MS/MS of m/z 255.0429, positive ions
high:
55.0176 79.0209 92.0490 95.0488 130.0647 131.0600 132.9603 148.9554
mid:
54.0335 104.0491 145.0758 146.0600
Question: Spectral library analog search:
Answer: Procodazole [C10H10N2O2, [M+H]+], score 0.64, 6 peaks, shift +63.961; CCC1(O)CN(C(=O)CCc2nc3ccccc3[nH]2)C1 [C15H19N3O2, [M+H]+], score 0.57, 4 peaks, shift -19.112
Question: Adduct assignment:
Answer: [M+H]+
Question: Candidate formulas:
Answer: C9H12ClFO5 (-0.4 ppm), C10H10N2O4S (-2.0 ppm), C8H4F2N6O2 (-3.0 ppm), C11H11FN2S2 (+3.4 ppm), C10H16ClFS2 (-3.8 ppm); 18 CHNOPSFCl formulas within 5 ppm
Question: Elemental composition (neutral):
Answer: C10H10N2O4S
Question: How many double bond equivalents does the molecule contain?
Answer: 7
Question: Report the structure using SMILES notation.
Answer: O=C(O)CCC1=NS(=O)(=O)c2ccccc2N1
Question: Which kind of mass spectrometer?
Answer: Orbitrap ID-X
Question: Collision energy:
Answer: NCE 60%
